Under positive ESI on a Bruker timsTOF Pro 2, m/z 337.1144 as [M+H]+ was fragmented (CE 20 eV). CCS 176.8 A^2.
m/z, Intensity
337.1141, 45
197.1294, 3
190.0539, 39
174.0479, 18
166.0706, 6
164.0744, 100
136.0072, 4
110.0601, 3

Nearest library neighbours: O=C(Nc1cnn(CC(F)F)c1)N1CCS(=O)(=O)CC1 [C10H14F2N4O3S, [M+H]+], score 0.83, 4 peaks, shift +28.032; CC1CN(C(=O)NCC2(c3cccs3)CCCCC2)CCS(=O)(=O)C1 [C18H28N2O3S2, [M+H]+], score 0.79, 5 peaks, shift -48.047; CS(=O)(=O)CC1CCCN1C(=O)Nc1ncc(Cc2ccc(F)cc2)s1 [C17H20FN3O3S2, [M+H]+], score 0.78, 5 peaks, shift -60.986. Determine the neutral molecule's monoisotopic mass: 336.1068. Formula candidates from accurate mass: C12H18F2N4O3S (+1.1 ppm), C18H22ClO2P (+7.5 ppm), C17H18ClFN2O2 (+9.0 ppm), C7H16F4N8OS (-9.7 ppm); 84 CHNOPSFCl formulas within 10 ppm. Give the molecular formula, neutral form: C12H18F2N4O3S. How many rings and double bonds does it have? 5. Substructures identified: sulfone, urea, pyrazole. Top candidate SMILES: c1nn(CC(F)F)cc1NC(=O)N1CCS(=O)(=O)CC(C)C1.
